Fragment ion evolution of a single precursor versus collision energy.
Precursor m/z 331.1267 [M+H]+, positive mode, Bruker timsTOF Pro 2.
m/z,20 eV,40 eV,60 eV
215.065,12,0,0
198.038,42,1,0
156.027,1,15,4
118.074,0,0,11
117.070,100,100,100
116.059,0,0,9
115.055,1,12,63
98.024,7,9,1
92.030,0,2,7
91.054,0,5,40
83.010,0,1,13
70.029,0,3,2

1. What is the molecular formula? C15H17F3N2O3
2. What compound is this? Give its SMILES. O=C(CCNC(=O)OCC(F)(F)F)NC1CCc2ccccc21
